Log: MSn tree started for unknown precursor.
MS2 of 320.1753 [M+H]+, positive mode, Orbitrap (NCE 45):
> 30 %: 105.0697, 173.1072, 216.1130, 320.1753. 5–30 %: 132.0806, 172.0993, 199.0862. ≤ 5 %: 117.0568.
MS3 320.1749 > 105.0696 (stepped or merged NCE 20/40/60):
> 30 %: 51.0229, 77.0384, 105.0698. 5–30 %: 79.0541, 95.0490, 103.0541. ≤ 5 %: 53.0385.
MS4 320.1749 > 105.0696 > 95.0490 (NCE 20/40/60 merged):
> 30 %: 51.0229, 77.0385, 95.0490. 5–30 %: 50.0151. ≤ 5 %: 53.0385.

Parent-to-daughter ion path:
C20H22N3O+ -(C12H13N3O)-> C8H9+
{"formula": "C20H21N3O", "smiles": "Cc1cc(C)n(-c2ccc(C(=O)NC(C)c3ccccc3)cc2)n1"}
